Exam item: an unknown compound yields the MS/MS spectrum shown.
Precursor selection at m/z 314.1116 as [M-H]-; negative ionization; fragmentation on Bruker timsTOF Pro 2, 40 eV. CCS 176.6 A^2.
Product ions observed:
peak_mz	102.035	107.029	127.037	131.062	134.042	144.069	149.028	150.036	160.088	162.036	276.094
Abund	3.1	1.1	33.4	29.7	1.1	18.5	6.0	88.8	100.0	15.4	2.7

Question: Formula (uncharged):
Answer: C17H15F2N3O
Question: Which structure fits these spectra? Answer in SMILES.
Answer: Cc1ccc2[nH]c(CNC(=O)Cc3c(F)cccc3F)nc2c1
